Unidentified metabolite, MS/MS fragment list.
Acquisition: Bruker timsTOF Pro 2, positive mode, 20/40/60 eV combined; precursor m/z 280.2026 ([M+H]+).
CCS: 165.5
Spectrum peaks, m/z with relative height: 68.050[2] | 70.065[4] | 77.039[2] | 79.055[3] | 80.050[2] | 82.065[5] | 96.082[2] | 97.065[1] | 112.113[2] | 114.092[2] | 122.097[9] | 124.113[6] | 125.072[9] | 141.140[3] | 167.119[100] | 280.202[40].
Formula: C15H25N3O2
Smiles: O=C(NCC1CCN(C2CC2)C1)NC1CC2CCC1O2
